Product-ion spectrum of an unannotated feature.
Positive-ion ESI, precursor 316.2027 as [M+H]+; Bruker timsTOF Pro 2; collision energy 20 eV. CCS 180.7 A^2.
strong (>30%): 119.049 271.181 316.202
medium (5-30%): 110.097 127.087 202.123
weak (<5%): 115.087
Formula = C18H25N3O2
Groups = amide; tertiary amine; benzene ring; piperidine; pyrrolidine
Smiles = C1CCC(C(N)=O)N1C1CCN(C(=O)c2ccccc2C)CC1
Name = 1-[1-(2-methylbenzoyl)piperidin-4-yl]pyrrolidine-2-carboxamide
